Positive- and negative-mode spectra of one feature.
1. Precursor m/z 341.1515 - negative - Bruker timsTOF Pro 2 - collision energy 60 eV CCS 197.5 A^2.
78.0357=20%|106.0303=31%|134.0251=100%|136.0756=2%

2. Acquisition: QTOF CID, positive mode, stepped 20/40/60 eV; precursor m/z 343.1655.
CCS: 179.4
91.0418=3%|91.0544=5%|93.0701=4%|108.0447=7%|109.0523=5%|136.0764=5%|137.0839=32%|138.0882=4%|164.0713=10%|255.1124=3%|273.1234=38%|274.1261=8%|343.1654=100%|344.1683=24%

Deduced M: 342.1588 from 341.1515 as [M-H]-; 342.1582 from 343.1655 as [M+H]+.
{"formula": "C19H22N2O4", "fragments": "from the [M-H]- precursor, 134.0251 C7H4NO2-, 106.0303 C6H4NO-, 78.0357 C5H4N-", "smiles": "CCCc1cc(C(=O)Nc2ccc(OC3CCOC3)cc2)cc(=O)[nH]1"}
